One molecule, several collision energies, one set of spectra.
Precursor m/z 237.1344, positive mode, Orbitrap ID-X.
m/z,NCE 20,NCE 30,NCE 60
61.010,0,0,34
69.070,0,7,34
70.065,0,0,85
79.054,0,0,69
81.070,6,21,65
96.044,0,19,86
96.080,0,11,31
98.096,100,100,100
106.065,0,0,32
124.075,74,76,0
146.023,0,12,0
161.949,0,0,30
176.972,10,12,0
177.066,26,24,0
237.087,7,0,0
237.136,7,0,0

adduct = [M+H-H2O]+
formula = C11H18N4O3
smiles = CC1(O)CCCN(C(=O)NCc2noc(C)n2)C1
